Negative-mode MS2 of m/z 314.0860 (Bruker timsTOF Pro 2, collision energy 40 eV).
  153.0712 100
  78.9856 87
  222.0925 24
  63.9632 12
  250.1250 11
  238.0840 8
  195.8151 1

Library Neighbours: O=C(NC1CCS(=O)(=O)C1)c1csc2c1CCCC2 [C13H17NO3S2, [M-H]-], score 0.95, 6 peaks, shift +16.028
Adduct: [M-H]-
Formula: C17H17NO3S
Smiles: O=C(NC1CCS(=O)(=O)C1)c1ccc(-c2ccccc2)cc1
